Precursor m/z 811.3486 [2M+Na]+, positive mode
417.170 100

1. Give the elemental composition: C22H23FN4O2
2. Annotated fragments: 417.170 C22H23FN4NaO2+
3. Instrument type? Bruker timsTOF Pro 2
4. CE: 60 eV
5. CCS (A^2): 288.8
